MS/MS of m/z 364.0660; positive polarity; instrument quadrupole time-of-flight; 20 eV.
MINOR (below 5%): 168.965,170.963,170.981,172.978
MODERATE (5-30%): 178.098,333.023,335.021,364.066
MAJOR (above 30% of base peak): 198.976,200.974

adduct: [M+H]+
formula: C16H18BrN3O2
smiles: COc1ccc(Br)cc1CN(C)C(=O)c1cc(C2CC2)[nH]n1
